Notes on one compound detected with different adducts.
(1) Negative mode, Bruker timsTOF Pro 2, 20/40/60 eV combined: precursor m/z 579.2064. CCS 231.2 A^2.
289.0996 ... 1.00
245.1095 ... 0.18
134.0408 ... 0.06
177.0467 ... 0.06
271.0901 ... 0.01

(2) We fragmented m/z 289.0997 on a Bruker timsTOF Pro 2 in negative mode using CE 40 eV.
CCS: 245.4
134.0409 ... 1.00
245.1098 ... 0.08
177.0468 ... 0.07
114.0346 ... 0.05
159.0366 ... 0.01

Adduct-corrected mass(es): 290.1068 from 579.2064 as [2M-H]-; 290.1070 from 289.0997 as [M-H]-.
- Candidate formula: C15H15FN2O3
- What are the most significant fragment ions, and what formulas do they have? from the [M-H]- precursor, 245.1098 C14H14FN2O-; 177.0468 C9H6FN2O-; 134.0409 C8H5FN-; 114.0346 C8H4N-
- Which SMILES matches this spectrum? O=C(O)C1CCCN(C(=O)c2cc3c(F)cccc3[nH]2)C1
- What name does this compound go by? 1-(4-fluoro-1H-indole-2-carbonyl)piperidine-3-carboxylic acid
